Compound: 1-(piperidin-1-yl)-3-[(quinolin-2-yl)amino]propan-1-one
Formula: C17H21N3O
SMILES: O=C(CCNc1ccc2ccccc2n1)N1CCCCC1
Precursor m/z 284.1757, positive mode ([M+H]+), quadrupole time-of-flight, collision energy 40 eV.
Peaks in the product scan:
84.081;0.05 (C5H10N+)|86.097;0.19 (C5H12N+)|112.076;0.06 (C6H10NO+)
128.050;0.26 (C9H6N+)|140.107;0.78 (C8H14NO+)|145.076;0.85 (C9H9N2+)
157.076;1.00 (C10H9N2+)|199.087;0.03 (C12H11N2O+)
